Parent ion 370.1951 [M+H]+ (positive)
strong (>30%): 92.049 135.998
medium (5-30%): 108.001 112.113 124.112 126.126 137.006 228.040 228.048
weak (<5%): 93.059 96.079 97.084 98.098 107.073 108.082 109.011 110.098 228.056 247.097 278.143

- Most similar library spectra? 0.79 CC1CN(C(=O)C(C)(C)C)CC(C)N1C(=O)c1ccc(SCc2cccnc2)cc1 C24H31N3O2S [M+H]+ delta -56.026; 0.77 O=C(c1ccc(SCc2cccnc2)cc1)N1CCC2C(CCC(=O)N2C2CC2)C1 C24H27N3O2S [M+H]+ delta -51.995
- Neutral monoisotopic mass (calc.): 369.1875
- what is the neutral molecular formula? C21H27N3OS
- Functional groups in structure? amide; tertiary amine; thioether; benzene ring; pyridine; piperidine
- In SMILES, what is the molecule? CN1CCC(C)(CNC(=O)c2ccc(SCc3cccnc3)cc2)CC1
- Compound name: N-[(1,4-dimethylpiperidin-4-yl)methyl]-4-{[(pyridin-3-yl)methyl]sulfanyl}benzamide
- Which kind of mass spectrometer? Bruker timsTOF Pro 2
- Collision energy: 60 eV
- Collision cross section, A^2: 197.1
